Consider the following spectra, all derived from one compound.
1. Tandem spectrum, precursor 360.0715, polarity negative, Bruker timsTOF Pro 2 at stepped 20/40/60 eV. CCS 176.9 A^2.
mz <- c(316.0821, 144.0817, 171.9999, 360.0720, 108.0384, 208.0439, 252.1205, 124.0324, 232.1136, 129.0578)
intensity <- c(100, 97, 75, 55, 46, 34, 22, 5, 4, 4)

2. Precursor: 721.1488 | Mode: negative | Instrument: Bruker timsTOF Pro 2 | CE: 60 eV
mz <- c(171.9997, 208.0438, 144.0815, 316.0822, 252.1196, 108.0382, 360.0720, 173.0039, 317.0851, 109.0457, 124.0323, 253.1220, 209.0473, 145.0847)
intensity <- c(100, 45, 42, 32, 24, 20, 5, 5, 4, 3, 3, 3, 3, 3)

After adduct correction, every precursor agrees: 361.0788 from 360.0715 as [M-H]-, 361.0780 from 721.1488 as [2M-H]-.
formula	C18H16FNO4S
fragments	from the [M-H]- precursor, 316.0821 C17H15FNO2S-; 208.0439 C10H10NO2S-; 171.9999 C7H5FO2S-; 144.0817 C10H10N-; 108.0384 C7H5F-
smiles	Cc1cc(F)c(S(=O)(=O)N2CC3(CC3)c3ccccc32)cc1C(=O)O
